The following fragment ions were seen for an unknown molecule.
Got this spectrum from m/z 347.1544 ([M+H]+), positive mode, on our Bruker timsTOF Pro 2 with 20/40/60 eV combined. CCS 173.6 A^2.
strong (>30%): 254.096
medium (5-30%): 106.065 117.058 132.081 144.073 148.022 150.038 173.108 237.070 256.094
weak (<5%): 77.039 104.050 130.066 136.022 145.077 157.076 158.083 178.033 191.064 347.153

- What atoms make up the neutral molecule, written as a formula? C17H22N4O2S
- Canonical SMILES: NS(=O)(=O)c1ccccc1N1CCN(CCc2ccncc2)CC1
